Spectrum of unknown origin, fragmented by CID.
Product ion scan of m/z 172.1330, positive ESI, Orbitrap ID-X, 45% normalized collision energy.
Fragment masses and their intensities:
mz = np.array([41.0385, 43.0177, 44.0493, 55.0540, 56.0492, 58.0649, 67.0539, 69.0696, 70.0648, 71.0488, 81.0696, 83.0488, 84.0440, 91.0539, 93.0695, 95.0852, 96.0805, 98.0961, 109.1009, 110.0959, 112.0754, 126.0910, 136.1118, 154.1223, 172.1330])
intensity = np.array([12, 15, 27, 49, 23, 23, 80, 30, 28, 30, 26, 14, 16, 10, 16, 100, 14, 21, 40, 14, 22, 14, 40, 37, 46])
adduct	[M+H]+
neutral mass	171.1259
formula	C9H17NO2
name	3-(3-methylpiperidin-4-yl)propanoic acid
smiles	CC1CNCCC1CCC(=O)O
